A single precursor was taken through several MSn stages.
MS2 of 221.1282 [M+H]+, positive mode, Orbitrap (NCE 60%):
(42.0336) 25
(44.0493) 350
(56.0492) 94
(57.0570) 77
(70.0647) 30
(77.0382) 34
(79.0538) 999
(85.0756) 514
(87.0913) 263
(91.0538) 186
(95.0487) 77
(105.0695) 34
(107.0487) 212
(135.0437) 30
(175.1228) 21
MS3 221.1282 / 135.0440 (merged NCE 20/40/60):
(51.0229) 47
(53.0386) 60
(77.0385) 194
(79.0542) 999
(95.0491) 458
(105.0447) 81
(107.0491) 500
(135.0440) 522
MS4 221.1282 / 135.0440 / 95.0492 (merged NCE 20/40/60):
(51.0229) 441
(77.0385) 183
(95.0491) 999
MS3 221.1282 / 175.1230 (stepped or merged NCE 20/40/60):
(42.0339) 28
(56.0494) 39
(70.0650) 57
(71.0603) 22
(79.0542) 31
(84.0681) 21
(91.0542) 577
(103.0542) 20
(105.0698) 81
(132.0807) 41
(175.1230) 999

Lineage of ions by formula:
C12H17N2O2+, minus C4H10N2 gives C8H7O2+, minus C2O gives C6H7O+
C12H17N2O2+, minus CH2O2 gives C11H15N2+
Q: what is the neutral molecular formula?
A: C12H16N2O2
Q: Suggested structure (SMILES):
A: c1(C(C(=O)O)N2CCNCC2)ccccc1
